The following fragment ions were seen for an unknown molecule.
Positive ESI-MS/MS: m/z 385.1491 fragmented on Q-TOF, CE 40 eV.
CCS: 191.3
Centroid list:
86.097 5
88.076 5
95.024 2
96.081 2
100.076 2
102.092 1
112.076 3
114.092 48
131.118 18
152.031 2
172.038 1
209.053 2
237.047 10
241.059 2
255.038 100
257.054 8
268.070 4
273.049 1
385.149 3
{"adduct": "[M+H]+", "formula": "C17H19F3N4O3", "name": "4-hydroxy-N-[(4-methylmorpholin-2-yl)methyl]-1-[2-(trifluoromethyl)phenyl]-1H-pyrazole-3-carboxamide", "smiles": "N(CC1CN(C)CCO1)C(=O)c1nn(-c2ccccc2C(F)(F)F)cc1O"}
